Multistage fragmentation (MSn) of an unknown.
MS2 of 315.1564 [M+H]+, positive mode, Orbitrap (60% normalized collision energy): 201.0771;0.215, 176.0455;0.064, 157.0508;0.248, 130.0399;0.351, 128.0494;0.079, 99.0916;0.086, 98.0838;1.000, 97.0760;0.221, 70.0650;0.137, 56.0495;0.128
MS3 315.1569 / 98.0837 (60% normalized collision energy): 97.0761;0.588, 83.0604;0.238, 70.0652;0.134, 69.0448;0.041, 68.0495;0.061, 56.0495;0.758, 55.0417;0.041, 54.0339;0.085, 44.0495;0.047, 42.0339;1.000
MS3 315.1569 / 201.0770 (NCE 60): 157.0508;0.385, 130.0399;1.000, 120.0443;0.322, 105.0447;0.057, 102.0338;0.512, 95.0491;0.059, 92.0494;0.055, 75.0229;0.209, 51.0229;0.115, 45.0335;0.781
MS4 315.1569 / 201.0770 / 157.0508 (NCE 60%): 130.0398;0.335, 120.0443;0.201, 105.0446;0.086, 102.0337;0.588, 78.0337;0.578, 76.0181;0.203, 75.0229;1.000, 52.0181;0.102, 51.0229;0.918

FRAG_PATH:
C15H19N6O2+, minus C10H9N4O2 gives C5H10N2+
C15H19N6O2+, minus C5H10N2O gives C10H9N4O+, minus C2H4O gives C8H5N4+
From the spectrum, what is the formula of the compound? C15H18N6O2. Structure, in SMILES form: CNC(=O)CN1CCN(C(=O)c2nnc3ccccc3n2)CC1. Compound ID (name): 2-[4-(1,2,4-benzotriazine-3-carbonyl)piperazin-1-yl]-N-methylacetamide.
